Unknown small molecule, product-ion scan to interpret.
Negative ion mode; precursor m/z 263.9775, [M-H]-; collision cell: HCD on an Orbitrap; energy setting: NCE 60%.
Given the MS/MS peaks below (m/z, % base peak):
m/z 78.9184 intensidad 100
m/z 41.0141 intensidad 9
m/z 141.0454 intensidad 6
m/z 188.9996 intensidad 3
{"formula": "C10H8BrN3O", "groups": "benzene ring; pyrimidine; aryl bromide", "smiles": "n1c(N)[nH]c(-c2ccccc2)c(Br)c1=O"}
